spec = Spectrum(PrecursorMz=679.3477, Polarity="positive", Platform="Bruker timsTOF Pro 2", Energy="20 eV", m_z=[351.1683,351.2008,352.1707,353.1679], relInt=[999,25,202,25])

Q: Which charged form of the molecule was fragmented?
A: [2M+Na]+
Q: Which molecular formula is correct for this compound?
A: C19H24N2O3
Q: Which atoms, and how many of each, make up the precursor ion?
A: C38H48N4NaO6+
